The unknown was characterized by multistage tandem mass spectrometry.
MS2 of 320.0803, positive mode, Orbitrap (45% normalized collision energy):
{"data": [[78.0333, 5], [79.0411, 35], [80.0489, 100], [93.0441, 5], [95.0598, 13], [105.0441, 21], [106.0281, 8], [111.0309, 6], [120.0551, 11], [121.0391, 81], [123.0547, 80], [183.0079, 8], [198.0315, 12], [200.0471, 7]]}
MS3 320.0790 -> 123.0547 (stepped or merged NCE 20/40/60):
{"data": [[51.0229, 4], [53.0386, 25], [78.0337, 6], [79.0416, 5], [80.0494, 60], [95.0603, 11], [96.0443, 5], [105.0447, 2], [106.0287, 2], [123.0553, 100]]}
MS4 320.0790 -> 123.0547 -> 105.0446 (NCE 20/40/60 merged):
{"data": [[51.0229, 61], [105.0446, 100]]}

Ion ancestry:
C15H15ClN3O3+ -(C9H8ClNO2)-> C6H7N2O+ -(H2O)-> C6H5N2+
adduct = [M+H]+
formula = C15H14ClN3O3
smiles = COc1cc(Cl)c(C=NNC(=O)c2ccncc2)cc1OC
